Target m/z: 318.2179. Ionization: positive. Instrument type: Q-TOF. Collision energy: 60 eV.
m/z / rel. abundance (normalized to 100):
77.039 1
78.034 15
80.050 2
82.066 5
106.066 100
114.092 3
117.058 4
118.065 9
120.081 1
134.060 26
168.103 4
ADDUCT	[M+H]+
FRAGMENTS	134.060 C8H8NO+, 106.066 C7H8N+, 78.034 C5H4N+
FORMULA	C18H27N3O2
NAME	1-[(2S,4S)-4-methoxy-2-[(pyrrolidin-1-yl)methyl]pyrrolidin-1-yl]-3-(pyridin-2-yl)propan-1-one
SMILES	COC1CC(CN2CCCC2)N(C(=O)CCc2ccccn2)C1
